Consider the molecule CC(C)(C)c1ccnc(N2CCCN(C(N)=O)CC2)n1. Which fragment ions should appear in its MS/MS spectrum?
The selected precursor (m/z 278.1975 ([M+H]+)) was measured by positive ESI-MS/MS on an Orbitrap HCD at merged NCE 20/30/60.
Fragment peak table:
  56.0131=5% C2H2NO+
  58.0651=14% C3H8N+
  95.0730=3% C6H9N+
  110.0965=8%
  148.0871=11% C8H10N3+
  149.0949=6% C8H11N3+
  162.1028=13% C9H12N3+
  163.1106=18% C9H13N3+
  164.1184=48% C9H14N3+
  176.1185=4% C10H14N3+
  177.1263=14%
  178.1340=45% C10H16N3+
  190.1341=6% C11H16N3+
  192.1496=39% C11H18N3+
  219.1608=3% C12H19N4+
  231.1244=3% C12H15N4O+
  233.1400=7% C12H17N4O+
  235.1919=100% C13H23N4+
  261.1710=85% C14H21N4O+
  278.1978=97% C14H24N5O+
